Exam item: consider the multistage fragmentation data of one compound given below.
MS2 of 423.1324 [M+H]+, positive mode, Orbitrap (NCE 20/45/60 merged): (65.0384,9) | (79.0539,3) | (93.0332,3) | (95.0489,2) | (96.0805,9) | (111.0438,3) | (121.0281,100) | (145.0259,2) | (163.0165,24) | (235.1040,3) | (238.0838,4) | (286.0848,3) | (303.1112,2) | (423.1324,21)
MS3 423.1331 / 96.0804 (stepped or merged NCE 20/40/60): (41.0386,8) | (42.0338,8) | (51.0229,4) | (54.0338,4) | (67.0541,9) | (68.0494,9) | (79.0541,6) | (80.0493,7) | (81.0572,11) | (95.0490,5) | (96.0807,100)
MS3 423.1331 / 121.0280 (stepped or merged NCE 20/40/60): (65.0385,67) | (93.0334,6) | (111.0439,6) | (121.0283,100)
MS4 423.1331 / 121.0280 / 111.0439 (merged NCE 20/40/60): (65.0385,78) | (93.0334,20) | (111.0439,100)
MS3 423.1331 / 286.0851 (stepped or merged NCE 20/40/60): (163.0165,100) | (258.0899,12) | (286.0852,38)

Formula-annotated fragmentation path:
C21H19F4N2O3+, minus C15H9F4NO3 gives C6H10N+
C21H19F4N2O3+, minus C14H14F4N2O gives C7H5O2+
C21H19F4N2O3+, minus C7H7NO2 gives C14H12F4NO+
formula: C21H18F4N2O3
smiles: O=C1NCC2(CCN(C(=O)C(F)(F)c3cc(F)cc(F)c3)CC2)Oc2ccccc21
